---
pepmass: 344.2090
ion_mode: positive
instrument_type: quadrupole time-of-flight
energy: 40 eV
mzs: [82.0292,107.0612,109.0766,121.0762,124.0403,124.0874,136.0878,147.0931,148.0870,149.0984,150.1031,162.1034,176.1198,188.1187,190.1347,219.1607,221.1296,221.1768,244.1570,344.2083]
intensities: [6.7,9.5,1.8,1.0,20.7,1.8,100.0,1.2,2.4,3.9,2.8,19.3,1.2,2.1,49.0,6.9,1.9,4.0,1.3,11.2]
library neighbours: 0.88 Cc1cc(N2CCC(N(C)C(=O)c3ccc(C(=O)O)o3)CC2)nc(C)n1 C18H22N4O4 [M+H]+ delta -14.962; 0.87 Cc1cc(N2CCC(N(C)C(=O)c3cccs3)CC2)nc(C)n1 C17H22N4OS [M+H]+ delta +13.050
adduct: [M+H]+
formula: C18H25N5O2
rdbe: 9
smiles: Cc1cc(N2CCC(N(C)C(=O)c3c(C)noc3C)CC2)nc(C)n1
name: N-[1-(2,6-dimethylpyrimidin-4-yl)piperidin-4-yl]-N,3,5-trimethyl-1,2-oxazole-4-carboxamide
